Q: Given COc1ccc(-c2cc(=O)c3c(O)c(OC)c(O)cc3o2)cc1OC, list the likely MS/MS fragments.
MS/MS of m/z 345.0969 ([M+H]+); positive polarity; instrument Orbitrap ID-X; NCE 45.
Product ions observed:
BEGIN PEAKS
• m=162.0676 h=4
• m=163.0754 h=2
• m=165.0548 h=3 = C9H9O3+
• m=168.0054 h=12
• m=169.0132 h=24
• m=186.0159 h=4
• m=269.0448 h=2 = C15H9O5+
• m=287.0551 h=4 = C15H11O6+
• m=315.0504 h=6 = C16H11O7+
• m=329.0652 h=7 = C17H13O7+
• m=330.0732 h=100 = C17H14O7+
• m=345.0965 h=6 = C18H17O7+
END PEAKS
